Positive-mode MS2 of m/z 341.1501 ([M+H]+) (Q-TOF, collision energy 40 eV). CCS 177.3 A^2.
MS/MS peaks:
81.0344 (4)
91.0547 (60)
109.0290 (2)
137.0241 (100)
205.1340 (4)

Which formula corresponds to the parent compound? C19H20N2O4. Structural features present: amide, lactam, phenol, benzene ring. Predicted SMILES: O=C(NCC1CC(=O)N(Cc2ccccc2)C1)c1ccc(O)cc1O.
